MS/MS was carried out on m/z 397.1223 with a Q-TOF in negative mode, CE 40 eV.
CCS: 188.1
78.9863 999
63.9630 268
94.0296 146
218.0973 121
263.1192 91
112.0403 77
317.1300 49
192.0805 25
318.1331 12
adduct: [M-H]-
formula: C21H22N2O4S
fragments: 94.0296 C5H4NO-; 78.9863 CH3O2S-; 63.9630 O2S-
groups: amide, sulfone, alcohol, benzene ring, indole
smiles: O=C(CCc1c(-c2ccccc2)[nH]c2ccccc12)NC1CS(=O)(=O)CC1O
